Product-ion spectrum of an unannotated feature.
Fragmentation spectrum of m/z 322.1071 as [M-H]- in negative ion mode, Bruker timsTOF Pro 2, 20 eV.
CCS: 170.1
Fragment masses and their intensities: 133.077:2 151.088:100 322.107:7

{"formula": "C14H18ClN5O2", "smiles": "Cn1cc(Cl)c(CNC(=O)C2CCCOC2c2cn[nH]c2)n1"}
